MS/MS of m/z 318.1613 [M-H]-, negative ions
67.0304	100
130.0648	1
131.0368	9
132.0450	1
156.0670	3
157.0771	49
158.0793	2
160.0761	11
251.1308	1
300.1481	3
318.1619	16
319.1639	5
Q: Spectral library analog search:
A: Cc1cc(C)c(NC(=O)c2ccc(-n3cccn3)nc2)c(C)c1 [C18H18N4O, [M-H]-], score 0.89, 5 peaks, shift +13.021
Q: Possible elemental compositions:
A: C20H21N3O (+0.4 ppm), C14H26ClF4N (-1.3 ppm), C15H21F4N3 (+4.4 ppm); 22 CHNOPSFCl formulas within 10 ppm
Q: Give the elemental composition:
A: C20H21N3O
Q: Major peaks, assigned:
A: 160.0761 C10H10NO-; 157.0771 C10H9N2-; 67.0304 C3H3N2-
Q: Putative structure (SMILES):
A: CCCc1ccccc1NC(=O)c1cccc(Cn2ccnc2)c1
Q: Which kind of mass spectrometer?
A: Bruker timsTOF Pro 2
Q: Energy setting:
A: 40 eV
Q: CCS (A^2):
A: 184.7
